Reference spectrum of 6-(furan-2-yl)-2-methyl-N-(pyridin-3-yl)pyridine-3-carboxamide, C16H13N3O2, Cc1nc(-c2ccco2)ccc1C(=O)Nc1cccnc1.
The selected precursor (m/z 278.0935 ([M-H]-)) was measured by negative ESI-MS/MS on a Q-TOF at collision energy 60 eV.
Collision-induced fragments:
strong (>30%): 129.0562 130.0655 140.0505
medium (5-30%): 67.0180 90.0348 93.0454 115.0415 119.0233 129.0601 158.0628
weak (<5%): 91.0294 114.0359 157.0520
